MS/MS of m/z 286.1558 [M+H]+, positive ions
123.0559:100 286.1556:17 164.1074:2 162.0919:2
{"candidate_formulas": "C13H20FN3O3 (-1.2 ppm), C16H19N3O2 (+2.8 ppm), C8H23N5O4S (+5.1 ppm), C8H24ClN7S (-6.0 ppm); 21 CHNOPSFCl formulas within 10 ppm", "formula": "C16H19N3O2", "smiles": "CCc1cc(C(=O)N2CC(C)Oc3cc(C)ccc32)[nH]n1", "instrument": "Bruker timsTOF Pro 2", "collision_energy": "20 eV", "ccs": "165.9"}
